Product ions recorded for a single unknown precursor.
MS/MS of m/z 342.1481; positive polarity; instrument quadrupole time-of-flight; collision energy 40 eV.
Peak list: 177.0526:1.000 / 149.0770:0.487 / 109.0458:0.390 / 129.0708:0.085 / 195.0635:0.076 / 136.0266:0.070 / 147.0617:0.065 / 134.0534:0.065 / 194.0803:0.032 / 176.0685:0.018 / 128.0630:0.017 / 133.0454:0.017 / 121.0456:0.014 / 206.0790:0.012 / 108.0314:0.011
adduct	[M+H]+
formula	C16H16FN7O
smiles	n1c(C(=O)N2CCCC2c2cccc(F)c2)nc(C)n1-c1nnc[nH]1
